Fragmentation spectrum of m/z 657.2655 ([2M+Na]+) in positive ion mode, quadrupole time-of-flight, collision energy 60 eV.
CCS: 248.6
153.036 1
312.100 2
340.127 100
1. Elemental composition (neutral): C16H19N3O4
